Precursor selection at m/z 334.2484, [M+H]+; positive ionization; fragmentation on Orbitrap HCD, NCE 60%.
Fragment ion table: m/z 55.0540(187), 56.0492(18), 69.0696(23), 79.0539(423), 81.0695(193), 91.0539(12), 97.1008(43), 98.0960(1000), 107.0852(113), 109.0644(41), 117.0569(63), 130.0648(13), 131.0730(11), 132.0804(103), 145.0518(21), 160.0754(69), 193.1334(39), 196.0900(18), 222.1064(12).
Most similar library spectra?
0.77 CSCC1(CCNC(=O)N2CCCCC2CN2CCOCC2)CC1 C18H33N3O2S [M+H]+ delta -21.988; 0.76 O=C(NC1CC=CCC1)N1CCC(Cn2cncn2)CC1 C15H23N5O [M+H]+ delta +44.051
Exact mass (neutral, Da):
333.2416
Neutral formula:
C19H31N3O2
Substructure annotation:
amide
Proposed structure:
CC(C)c1noc(C2(NC(=O)CCC3CCCC3)CCCCC2)n1
